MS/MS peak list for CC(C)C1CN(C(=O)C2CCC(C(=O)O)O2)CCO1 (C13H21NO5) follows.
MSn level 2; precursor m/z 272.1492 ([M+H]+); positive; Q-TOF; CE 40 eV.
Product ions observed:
- +++ [> 30 %]: 69.035 [C4H5O+] 74.061 [C3H8NO+] 112.076 [C6H10NO+] 130.123 [C7H16NO+] 198.150 [C11H20NO2+]
- ++ [5–30 %]: 87.045 [C4H7O2+] 97.029 [C5H5O2+] 142.087 [C7H12NO2+]
